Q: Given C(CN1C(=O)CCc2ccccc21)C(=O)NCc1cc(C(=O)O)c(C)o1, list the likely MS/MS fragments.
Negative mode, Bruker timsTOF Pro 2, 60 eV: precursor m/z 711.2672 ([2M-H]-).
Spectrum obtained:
```text
110.061 Th, 7 = C6H8NO-
122.061 Th, 21 = C7H8NO-
146.061 Th, 100 = C9H8NO-
164.072 Th, 17 = C9H10NO2-
217.098 Th, 6 = C12H13N2O2-
311.138 Th, 3 = C18H19N2O3-
355.129 Th, 13 = C19H19N2O5-
```
Ion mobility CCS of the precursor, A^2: 269.0
